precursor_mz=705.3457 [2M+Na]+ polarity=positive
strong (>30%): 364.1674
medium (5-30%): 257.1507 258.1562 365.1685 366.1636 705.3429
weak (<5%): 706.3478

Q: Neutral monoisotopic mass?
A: 341.1773
Q: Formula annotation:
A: C16H27N3O3S
Q: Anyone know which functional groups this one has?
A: amide, sulfone, pyrazole
Q: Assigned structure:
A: C1CCCCC1Cc1cc(NC(=O)C(C)S(=O)(=O)C(C)C)[nH]n1
Q: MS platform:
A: Bruker timsTOF Pro 2
Q: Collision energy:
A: stepped 20/40/60 eV
Q: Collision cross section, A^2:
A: 256.7
